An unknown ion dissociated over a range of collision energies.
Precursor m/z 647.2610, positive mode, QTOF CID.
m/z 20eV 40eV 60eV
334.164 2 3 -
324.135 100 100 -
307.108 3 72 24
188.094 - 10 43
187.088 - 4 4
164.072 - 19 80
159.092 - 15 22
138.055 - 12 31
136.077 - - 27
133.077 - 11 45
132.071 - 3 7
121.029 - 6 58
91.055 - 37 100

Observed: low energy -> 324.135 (C18H18N3O3+) base peak; high energy -> 91.055 (C7H7+) base peak.
{"adduct": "[2M+H]+", "fragments": "324.135 C18H18N3O3+; 307.108 C18H15N2O3+; 164.072 C9H10NO2+; 159.092 C10H11N2+; 138.055 C7H8NO2+; 136.077 C8H10NO+; 133.077 C8H9N2+; 121.029 C7H5O2+", "formula": "C18H17N3O3", "smiles": "CC(Oc1ccc(C(N)=O)cc1)c1nc(Cc2ccccc2)no1"}
